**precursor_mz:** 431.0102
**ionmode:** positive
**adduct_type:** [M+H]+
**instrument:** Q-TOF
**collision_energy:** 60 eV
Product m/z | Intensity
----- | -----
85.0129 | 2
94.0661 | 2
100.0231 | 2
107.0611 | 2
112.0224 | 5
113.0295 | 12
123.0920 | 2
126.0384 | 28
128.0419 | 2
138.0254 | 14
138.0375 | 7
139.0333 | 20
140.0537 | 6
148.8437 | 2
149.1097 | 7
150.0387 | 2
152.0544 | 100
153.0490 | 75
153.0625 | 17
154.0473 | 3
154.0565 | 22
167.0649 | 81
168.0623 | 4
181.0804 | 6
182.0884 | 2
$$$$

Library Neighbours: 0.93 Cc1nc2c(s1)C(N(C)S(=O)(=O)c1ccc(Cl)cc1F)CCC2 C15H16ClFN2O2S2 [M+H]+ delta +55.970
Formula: C16H19BrN2O3S2
Smiles: s1c(C)nc2c1C(N(C)S(=O)(=O)c1ccc(Br)c(OC)c1)CCC2
